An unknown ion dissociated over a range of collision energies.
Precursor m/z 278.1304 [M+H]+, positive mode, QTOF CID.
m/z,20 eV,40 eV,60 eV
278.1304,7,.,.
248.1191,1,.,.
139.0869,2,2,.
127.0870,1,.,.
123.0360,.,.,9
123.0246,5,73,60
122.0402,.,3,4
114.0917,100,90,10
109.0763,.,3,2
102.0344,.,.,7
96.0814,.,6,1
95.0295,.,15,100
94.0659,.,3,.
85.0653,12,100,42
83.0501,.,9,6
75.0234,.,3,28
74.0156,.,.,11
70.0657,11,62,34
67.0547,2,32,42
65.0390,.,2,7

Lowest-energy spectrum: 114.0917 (C6H12NO+) on top. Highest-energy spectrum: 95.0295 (C6H4F+) on top.
Q: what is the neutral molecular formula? C14H16FN3O2. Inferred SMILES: Fc1ccccc1-c1nc(CNC2CCCOC2)no1.
